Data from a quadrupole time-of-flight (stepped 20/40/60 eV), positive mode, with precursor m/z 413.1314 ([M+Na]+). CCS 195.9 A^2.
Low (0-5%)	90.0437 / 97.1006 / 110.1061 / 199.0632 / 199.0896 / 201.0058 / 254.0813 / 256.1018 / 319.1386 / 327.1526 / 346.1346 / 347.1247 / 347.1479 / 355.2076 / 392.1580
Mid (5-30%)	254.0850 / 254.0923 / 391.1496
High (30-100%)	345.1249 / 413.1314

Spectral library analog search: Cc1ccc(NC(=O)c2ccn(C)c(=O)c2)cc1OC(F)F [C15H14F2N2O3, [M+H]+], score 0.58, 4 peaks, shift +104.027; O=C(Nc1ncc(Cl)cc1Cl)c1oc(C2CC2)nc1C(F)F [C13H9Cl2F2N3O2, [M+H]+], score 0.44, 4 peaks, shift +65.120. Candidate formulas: C15H26F4N2OS2 (-0.2 ppm), C17H24F2N2O4S (-0.8 ppm), C17H27O8P (-5.6 ppm); 136 CHNOPSFCl formulas within 10 ppm. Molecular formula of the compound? C17H24F2N2O4S. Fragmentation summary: 347.1247 C15H21F2N2O3S+, 345.1249 C16H22N2NaO3S+, 254.0850 C12H16NO3S+. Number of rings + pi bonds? 6. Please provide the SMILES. CCN(CC)S(=O)(=O)c1ccc(C)c(C(=O)N2CCC(OC(F)F)C2)c1.
